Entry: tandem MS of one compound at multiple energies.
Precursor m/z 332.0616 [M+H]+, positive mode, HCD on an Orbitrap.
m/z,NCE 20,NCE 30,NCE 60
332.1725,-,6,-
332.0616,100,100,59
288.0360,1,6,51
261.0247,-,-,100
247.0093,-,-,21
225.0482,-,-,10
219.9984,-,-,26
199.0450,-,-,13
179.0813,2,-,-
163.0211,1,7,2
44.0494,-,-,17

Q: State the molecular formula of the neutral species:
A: C16H14ClN3OS
Q: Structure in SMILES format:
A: Clc1ccc(-c2csc3ncnc(N4CCOCC4)c23)cc1
